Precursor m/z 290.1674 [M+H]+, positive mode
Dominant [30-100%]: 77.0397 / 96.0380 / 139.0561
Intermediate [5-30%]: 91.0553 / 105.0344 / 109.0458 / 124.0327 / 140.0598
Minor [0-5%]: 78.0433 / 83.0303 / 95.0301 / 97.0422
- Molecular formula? C16H20FN3O
- Peak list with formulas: 139.0561 C8H8FO+, 109.0458 C7H6F+, 105.0344 C7H5O+, 96.0380 C6H5F+, 95.0301 C6H4F+
- Functional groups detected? methoxy, tertiary amine, benzene ring, pyrrolidine, pyrazole, aryl fluoride
- SMILES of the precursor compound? c1c(C2CCCN2Cc2ccc(OC)c(F)c2)cnn1C
- Instrument: Bruker timsTOF Pro 2
- Collision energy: 60 eV
